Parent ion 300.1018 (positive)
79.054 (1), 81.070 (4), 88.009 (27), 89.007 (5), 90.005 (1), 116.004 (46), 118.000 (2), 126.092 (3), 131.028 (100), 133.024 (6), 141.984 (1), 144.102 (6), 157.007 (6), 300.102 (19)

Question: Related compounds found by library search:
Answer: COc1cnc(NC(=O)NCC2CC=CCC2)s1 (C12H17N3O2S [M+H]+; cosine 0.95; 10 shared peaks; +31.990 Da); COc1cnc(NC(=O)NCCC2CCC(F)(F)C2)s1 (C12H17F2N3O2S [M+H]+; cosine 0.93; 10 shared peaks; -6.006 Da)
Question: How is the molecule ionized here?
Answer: [M+H]+
Question: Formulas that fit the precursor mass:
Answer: C12H14F5NO2 (+0.2 ppm), C12H17N3O4S (+1.8 ppm), C11H20Cl2FN3O (-7.4 ppm), C9H21N3O4S2 (-9.4 ppm); 43 CHNOPSFCl formulas within 10 ppm
Question: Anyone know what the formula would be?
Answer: C12H17N3O4S
Question: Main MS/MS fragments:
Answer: 131.028 C4H7N2OS+; 116.004 C3H4N2OS+; 88.009 C2H4N2S+
Question: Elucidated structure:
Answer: COc1cnc(NC(=O)NC2CCC(C(=O)O)CC2)s1
Question: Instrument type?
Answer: Bruker timsTOF Pro 2
Question: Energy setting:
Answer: 20/40/60 eV combined
Question: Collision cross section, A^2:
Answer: 164.4
